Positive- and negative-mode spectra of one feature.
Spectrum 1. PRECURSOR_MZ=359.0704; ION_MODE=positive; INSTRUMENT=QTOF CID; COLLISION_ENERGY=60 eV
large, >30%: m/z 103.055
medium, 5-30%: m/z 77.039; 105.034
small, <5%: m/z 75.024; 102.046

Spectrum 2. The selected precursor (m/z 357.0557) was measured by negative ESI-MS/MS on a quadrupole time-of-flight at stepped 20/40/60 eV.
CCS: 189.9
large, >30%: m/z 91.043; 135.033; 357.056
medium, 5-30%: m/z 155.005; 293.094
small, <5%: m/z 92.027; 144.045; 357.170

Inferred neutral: 358.0631 from 359.0704 as [M+H]+; 358.0630 from 357.0557 as [M-H]-
Formula: C17H14N2O5S
Fragments: from the [M+H]+ precursor, 105.034 C7H5O+, 77.039 C6H5+
Smiles: c1cc(C(=O)OCc2ncc(-c3ccccc3)o2)ccc1S(N)(=O)=O
